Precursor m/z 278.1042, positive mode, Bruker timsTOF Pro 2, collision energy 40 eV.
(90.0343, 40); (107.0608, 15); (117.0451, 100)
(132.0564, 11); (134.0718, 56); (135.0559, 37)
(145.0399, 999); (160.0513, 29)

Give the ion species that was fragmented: [M+H]+. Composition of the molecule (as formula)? C15H11N5O. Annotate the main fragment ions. 145.0399 C8H5N2O+; 134.0718 C7H8N3+; 117.0451 C7H5N2+. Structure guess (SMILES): O=C(Nc1ccc2c[nH]nc2c1)c1cnn2ccccc12. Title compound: N-(2H-indazol-6-yl)pyrazolo[1,5-a]pyridine-3-carboxamide.
